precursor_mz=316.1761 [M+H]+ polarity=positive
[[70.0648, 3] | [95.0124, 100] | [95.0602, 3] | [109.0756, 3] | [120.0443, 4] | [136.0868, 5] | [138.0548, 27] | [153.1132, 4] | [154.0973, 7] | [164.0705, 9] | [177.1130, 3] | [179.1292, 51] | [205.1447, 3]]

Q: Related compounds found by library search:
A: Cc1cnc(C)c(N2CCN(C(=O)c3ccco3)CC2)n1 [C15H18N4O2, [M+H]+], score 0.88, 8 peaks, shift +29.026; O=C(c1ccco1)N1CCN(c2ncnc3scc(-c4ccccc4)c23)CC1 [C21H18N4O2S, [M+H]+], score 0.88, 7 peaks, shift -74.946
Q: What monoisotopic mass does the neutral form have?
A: 315.1695
Q: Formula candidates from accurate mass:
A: C16H29NOS2 (-0.7 ppm), C12H26FNO7 (-1.6 ppm), C16H21N5O2 (-2.2 ppm); 11 CHNOPSFCl formulas within 5 ppm
Q: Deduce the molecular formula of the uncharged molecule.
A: C16H21N5O2
Q: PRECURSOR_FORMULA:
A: C16H22N5O2+
Q: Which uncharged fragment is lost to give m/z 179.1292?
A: C7H7NO2
Q: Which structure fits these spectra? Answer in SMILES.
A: Cc1cc(N(C)C)nc(N2CCN(C(=O)c3ccco3)CC2)n1
Q: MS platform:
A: Orbitrap ID-X
Q: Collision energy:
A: NCE 60%
